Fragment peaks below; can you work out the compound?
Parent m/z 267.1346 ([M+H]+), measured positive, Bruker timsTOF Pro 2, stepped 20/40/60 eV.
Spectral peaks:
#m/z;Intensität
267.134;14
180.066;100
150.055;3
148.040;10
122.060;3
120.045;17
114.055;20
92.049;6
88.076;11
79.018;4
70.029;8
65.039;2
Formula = C13H18N2O4
Groups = ester, amide, methoxy, morpholine
Name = methyl 2,4-dimethyl-5-(morpholine-4-carbonyl)-1H-pyrrole-3-carboxylate
Smiles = COC(=O)c1c(C)[nH]c(C(=O)N2CCOCC2)c1C
